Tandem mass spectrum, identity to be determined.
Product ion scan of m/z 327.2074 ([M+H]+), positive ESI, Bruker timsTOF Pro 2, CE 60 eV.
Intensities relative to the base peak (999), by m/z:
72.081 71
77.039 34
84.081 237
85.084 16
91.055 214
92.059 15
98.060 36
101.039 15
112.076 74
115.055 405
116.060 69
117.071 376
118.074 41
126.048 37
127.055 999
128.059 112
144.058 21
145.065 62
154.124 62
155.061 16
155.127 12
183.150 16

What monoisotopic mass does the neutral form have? 326.1994. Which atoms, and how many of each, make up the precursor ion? C20H27N2O2+. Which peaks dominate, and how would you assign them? 127.055 C10H7+, 117.071 C9H9+, 115.055 C9H7+. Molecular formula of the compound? C20H26N2O2. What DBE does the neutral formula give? 9. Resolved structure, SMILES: O=C(C1CCCN(C(=O)C2CC2c2ccccc2)C1)N1CCCC1. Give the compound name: 1-(2-phenylcyclopropanecarbonyl)-3-(pyrrolidine-1-carbonyl)piperidine.
